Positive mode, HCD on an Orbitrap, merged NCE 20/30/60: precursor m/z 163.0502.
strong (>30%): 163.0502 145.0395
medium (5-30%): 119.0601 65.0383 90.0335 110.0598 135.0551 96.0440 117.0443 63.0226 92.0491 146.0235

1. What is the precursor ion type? [M+H]+
2. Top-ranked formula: C8H6N2O2
3. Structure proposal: O=C(O)c1cnn2ccccc12
